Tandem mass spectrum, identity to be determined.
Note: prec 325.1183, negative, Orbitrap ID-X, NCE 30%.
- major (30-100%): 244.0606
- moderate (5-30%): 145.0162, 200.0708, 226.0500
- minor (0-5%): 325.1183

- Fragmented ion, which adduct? [M-H]-
- What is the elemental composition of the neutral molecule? C18H18N2O4
- Write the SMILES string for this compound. c12ccc(C(=O)NCC(C)C)cc1C(=O)N(Cc1ccco1)C2=O
- Identity: 2-(2-furylmethyl)-N-isobutyl-1,3-dioxo-5-isoindolinecarboxamide
